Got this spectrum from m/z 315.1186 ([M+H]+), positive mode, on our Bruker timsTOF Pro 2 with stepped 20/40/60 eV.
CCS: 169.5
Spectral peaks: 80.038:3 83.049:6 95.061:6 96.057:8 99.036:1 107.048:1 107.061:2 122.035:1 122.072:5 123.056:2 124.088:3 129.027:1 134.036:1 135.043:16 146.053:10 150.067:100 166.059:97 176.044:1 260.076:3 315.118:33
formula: C12H13F3N6O
smiles: c1(NC(=O)Nc2ccn(CC(F)(F)F)n2)cnc(CC)nc1
name: 1-(2-ethylpyrimidin-5-yl)-3-[1-(2,2,2-trifluoroethyl)-1H-pyrazol-3-yl]urea
